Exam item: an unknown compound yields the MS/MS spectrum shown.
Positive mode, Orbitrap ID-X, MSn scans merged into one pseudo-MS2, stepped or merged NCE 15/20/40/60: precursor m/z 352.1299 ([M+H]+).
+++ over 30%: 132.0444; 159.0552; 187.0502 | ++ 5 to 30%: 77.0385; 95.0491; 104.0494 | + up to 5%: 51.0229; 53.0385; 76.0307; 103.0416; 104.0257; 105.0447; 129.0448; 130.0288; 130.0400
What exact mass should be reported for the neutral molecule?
351.1219
What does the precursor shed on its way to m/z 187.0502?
C9H11NO2
What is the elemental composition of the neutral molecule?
C19H17N3O4
Unsaturation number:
13
Which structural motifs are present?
carboxylic acid; amide; benzene ring
What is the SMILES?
O=C(Cn1ncc2ccccc2c1=O)NC(Cc1ccccc1)C(=O)O
